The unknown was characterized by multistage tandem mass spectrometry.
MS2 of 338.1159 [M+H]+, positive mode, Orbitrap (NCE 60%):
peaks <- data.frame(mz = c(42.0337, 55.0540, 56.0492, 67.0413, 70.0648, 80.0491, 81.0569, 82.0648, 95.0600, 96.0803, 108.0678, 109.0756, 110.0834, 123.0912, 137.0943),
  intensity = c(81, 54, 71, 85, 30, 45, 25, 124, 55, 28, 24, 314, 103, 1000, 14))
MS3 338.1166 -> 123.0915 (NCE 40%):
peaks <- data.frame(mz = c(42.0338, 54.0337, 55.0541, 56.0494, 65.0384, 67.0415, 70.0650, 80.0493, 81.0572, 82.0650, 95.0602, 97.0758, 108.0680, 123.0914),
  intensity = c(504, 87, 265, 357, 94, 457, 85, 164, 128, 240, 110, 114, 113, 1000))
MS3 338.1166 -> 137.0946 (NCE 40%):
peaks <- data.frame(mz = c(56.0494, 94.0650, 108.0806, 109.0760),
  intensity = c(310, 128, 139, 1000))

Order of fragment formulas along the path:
C15H20N3O4S+ -(C8H9NO4S)-> C7H11N2+
C15H20N3O4S+ -(C8H9O4S)-> C7H11N3+
Formula	C15H19N3O4S
Smiles	COC(=O)c1ccc(S(=O)(=O)NCCc2cc(C)n(C)n2)cc1
